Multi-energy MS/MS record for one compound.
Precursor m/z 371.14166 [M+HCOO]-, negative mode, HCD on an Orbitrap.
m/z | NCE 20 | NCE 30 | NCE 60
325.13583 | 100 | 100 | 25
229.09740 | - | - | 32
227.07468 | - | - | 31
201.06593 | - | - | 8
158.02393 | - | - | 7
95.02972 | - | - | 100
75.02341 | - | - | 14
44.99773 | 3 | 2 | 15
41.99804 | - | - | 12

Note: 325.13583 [C19H18FN2O2-] is the top peak at low CE, replaced by 95.02972 [C6H4F-] once the energy is high.
1. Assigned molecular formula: C19H19FN2O2
2. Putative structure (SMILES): O=C(Nc1ccc(CC(=O)N2CCCC2)cc1)c1cccc(F)c1
